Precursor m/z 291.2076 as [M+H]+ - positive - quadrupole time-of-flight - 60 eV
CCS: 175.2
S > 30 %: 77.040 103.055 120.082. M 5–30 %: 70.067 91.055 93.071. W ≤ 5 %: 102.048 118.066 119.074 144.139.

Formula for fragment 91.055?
C7H7+
Anyone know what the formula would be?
C17H26N2O2
Groups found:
amide; primary amine; benzene ring; pyrrolidine
Structure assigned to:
2-amino-1-[3-(2-methylpropoxy)pyrrolidin-1-yl]-3-phenylpropan-1-one
Putative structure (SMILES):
c1(CC(N)C(=O)N2CCC(OCC(C)C)C2)ccccc1
